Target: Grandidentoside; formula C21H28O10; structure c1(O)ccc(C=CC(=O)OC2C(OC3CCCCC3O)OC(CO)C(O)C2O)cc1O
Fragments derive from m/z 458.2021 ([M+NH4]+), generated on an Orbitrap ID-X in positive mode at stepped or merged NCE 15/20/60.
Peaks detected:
69.033 (5, C4H5O+), 89.038 (2, C7H5+), 117.033 (5, C8H5O+), 135.044 (15, C8H7O2+), 145.029 (15, C9H5O2+), 163.039 (87, C9H7O3+), 307.082 (2, C15H15O7+), 325.092 (100, C15H17O8+)
